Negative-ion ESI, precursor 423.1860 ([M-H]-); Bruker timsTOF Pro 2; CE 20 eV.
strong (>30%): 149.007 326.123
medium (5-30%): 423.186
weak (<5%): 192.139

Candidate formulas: C23H28N4O2S (0.0 ppm), C15H30ClFN8OS (-0.7 ppm), C16H33N4O5PS (+5.5 ppm), C18H26ClFN8O (+7.2 ppm), C17H26FN8O2P (+7.6 ppm); 139 CHNOPSFCl formulas within 10 ppm
Write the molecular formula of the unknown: C23H28N4O2S
Neutral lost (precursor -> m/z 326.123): C4H7N3
What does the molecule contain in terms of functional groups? amide; thioether; benzene ring; pyrazole
Deduced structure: Cn1ccc(NC(=O)c2ccccc2SCC(=O)NC23CC4CC(CC(C4)C2)C3)n1
